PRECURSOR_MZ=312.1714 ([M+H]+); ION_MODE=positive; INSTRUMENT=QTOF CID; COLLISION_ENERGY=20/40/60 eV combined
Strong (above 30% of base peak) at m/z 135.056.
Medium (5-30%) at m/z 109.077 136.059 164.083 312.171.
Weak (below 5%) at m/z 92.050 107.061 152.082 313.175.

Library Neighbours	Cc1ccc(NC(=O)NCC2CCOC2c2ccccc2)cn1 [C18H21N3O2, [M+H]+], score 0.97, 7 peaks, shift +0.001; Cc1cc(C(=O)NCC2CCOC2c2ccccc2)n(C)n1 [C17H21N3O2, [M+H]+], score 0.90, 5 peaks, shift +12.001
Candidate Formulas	C15H22FN3O3 (-1.3 ppm), C18H21N3O2 (+2.4 ppm), C13H22ClN7 (+5.1 ppm), C11H18FN9O (+7.4 ppm), C13H19F2N7 (-9.2 ppm); 24 CHNOPSFCl formulas within 10 ppm
Formula	C18H21N3O2
Fragments	164.083 C8H10N3O+, 135.056 C7H7N2O+, 109.077 C6H9N2+
Smiles	Cc1cncc(NC(=O)NCC2CCOC2c2ccccc2)c1
